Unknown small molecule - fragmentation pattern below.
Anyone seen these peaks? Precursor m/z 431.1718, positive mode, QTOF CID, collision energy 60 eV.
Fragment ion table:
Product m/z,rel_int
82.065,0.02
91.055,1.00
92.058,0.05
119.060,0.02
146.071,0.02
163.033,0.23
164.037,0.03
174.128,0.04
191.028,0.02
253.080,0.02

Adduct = [M+H]+
Formula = C22H24F2N4OS
Smiles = O=C(Cn1c(SC(F)F)nc2ccccc21)NC1CCN(Cc2ccccc2)CC1
